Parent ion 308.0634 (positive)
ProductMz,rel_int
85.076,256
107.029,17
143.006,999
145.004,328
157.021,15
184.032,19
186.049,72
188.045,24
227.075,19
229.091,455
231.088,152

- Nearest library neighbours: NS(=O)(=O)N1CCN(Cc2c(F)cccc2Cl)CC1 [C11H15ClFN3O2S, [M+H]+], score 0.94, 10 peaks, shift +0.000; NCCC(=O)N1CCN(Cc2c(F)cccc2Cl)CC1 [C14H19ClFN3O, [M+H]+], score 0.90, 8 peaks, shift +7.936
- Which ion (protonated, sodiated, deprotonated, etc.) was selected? [M+H]+
- Enter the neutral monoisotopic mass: 307.0558
- Identify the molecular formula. C11H15ClFN3O2S
- Output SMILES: c1cc(Cl)c(CN2CCN(S(N)(=O)=O)CC2)cc1F
- Structure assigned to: 4-[(2-chloro-5-fluorophenyl)methyl]piperazine-1-sulfonamide
- Instrument: Bruker timsTOF Pro 2
- Energy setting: 40 eV
- CCS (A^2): 163.2
